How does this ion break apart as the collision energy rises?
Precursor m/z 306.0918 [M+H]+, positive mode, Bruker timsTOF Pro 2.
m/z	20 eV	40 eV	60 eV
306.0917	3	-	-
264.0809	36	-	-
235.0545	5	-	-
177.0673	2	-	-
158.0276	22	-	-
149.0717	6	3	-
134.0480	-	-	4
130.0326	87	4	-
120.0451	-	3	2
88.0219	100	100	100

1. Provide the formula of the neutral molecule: C14H15N3O3S
2. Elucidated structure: COc1ccccc1-c1noc(C2CSCN2C(C)=O)n1
